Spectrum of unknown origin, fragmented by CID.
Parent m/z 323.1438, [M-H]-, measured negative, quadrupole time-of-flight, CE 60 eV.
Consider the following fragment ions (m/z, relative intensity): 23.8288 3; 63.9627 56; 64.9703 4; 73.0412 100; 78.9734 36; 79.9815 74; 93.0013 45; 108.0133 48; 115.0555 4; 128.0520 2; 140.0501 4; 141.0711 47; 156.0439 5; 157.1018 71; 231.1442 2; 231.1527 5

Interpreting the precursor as [M-H]- gives M = 323.1438 + 1.0073, i.e. 324.1511 Da.
Of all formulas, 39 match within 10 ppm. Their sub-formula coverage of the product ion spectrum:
C16H24N2O3S +1.0 ppm, 99%
C13H25FN2O4S -2.6 ppm, 74%
C10H25N6O2PS +4.1 ppm, 98%
C9H21FN8O2S +5.7 ppm, 99%
C13H28N2O3S2 -9.4 ppm, 73%
Fragment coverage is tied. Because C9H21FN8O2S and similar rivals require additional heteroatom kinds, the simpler C16H24N2O3S is chosen (+1.0 ppm; RDBE 6).
Peak-by-peak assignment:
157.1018 C12H13-, loss of C4H10N2O3S
156.0439 C10H6NO-, loss of C6H17NO2S
141.0711 C11H9-, loss of C5H14N2O3S
108.0133 C2H6NO2S-, loss of C14H17NO
93.0013 C2H5O2S-, loss of C14H18N2O
79.9815 H2NO2S-, loss of C16H21NO
78.9734 HNO2S-, loss of C16H22NO
73.0412 C2H5N2O-, loss of C14H18O2S
63.9627 O2S-, loss of C16H23N2O
For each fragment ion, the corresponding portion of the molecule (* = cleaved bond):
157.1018 *C1CC(C(C)C)c2ccccc21
156.0439 *C(=O)NC1CC(*)c2ccccc21
108.0133 *NS(=O)(=O)CC
93.0013 *S(=O)(=O)CC
Spectrum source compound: c1ccc2c(c1)C(C(C)C)CC2NC(=O)CNS(=O)(=O)CC, C16H24N2O3S.
